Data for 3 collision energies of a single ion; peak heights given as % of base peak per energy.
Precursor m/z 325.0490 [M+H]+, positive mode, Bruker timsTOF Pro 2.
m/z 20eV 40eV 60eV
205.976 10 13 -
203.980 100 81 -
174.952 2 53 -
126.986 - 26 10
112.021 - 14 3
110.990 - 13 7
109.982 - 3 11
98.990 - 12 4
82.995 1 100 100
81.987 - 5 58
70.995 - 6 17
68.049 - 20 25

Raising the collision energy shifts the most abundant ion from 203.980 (C6H6NO3S2+) to 82.995 (C4H3S+).
FRAGMENTS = 203.980 C6H6NO3S2+, 174.952 C5H3O3S2+, 110.990 C5H3OS+, 109.982 C5H2OS+, 82.995 C4H3S+, 81.987 C4H2S+, 68.049 C4H6N+
FORMULA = C11H14F2N2O3S2
SMILES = CNS(=O)(=O)c1csc(C(=O)N(CC(F)F)C2CC2)c1
NAME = N-cyclopropyl-N-(2,2-difluoroethyl)-4-(methylsulfamoyl)thiophene-2-carboxamide
